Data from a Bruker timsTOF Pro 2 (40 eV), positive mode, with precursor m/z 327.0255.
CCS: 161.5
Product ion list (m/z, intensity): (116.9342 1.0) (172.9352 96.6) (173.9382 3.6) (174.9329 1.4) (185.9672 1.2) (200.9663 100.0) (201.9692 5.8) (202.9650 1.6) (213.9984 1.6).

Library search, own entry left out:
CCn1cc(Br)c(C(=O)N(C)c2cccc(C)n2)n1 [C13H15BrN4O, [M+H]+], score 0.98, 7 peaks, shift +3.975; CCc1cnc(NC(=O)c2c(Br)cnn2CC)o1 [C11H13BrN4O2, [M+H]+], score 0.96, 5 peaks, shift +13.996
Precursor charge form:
[M+H]+
Give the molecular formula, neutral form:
C12H12BrFN4O
Which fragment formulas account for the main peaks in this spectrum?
200.9663 C6H6BrN2O+; 172.9352 C4H2BrN2O+
Inferred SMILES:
O=C(c1nn(CC)cc1Br)N(C)c1ncccc1F
